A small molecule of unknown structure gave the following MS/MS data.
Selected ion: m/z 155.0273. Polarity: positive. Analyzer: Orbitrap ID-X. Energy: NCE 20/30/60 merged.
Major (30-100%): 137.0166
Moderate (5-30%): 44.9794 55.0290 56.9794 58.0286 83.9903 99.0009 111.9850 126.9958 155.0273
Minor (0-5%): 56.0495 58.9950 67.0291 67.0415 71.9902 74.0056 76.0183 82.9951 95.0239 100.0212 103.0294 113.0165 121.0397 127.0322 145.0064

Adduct [M+H-H2O]+ -> M = 155.0273 + 17.0033 = 172.0306 Da
Accurate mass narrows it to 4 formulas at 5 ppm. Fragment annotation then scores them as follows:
C6H8N2O2S -0.4 ppm, 97%
C5H10ClFO3 +2.0 ppm, 61%
C4H10FO4P +3.0 ppm, 0%
In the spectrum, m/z 83.9903 is attributed to C3H2NS+ from C6H8N2O2S, which C5H10ClFO3 cannot reproduce.
C6H8N2O2S is favoured by the fragmentation data (-0.4 ppm; RDBE 4).
Interpreting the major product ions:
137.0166 C6H5N2S+, loss of water (H2O)
126.9958 C4H3N2OS+, loss of ethylene (C2H4)
111.9850 C4H2NOS+, loss of C2H5N
99.0009 C3H3N2S+, loss of C3H4O
83.9903 C3H2NS+, loss of C3H5NO
Bond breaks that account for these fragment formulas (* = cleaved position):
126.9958 *Nc1scnc1C(*)=O
111.9850 *C(=O)c1ncsc1*
99.0009 *Nc1scnc1*
83.9903 *c1ncsc1*
Identified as CCNc1scnc1C(=O)O (molecular formula C6H8N2O2S).
